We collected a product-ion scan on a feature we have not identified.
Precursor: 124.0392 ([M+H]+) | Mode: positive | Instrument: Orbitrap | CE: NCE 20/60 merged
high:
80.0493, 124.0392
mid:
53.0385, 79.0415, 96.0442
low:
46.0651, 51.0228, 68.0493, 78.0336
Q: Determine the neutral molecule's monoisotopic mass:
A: 123.0320
Q: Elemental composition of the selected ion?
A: C6H6NO2+
Q: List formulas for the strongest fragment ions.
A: 96.0442 C5H6NO+; 80.0493 C5H6N+; 79.0415 C5H5N+; 78.0336 C5H4N+
Q: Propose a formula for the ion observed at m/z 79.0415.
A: C5H5N+
Q: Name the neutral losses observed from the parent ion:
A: CO (carbon monoxide) to 96.0442; CO2 (carbon dioxide) to 80.0493; CH2O2 (formic acid (or H2O + CO)) to 78.0336
Q: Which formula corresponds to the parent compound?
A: C6H5NO2
Q: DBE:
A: 5
Q: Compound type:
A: Pyridinecarboxylic acids and derivatives
Q: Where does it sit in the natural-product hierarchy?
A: Alkaloids; Nicotinic acid alkaloids; Pyridine alkaloids
Q: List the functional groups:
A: carboxylic acid; pyridine
Q: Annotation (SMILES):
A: O=C(O)c1ccncc1
Q: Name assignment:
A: Isonicotinic acid
